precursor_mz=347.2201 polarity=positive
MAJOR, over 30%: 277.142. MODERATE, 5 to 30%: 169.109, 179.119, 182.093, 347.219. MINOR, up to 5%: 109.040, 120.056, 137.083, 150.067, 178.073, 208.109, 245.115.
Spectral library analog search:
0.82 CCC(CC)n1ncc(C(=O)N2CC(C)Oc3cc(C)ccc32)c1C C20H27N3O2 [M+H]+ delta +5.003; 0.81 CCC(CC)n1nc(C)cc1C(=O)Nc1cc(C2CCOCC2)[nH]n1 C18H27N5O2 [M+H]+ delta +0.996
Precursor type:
[M+H]+
Monoisotopic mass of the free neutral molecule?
346.2117
Which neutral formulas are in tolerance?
C19H29F3O2 (+2.5 ppm), C17H26N6O2 (+3.2 ppm), C12H24F2N10 (-7.3 ppm), C14H27F5N4 (-8.0 ppm); 27 CHNOPSFCl formulas within 10 ppm
Empirical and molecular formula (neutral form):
C17H26N6O2
What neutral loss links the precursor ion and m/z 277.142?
C5H10
Assigned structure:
CCC(CC)n1nc(C)cc1C(=O)N1CC(OC)CC1c1ncn[nH]1
Name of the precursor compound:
5-[(2S,4R)-4-methoxy-1-[3-methyl-1-(pentan-3-yl)-1H-pyrazole-5-carbonyl]pyrrolidin-2-yl]-1H-1,2,4-triazole
MS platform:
Bruker timsTOF Pro 2
Energy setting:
20 eV
Collision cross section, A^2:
182.8
